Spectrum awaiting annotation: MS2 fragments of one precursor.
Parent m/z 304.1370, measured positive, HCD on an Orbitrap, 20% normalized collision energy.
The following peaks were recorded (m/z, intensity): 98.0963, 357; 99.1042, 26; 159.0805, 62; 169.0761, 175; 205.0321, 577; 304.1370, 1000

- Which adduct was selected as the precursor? [M+H]+
- What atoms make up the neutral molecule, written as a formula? C17H21NO2S
- Contained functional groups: sulfonamide; benzene ring; piperidine
- SMILES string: Cc1ccc2cc(S(=O)(=O)N3CCC(C)CC3)ccc2c1
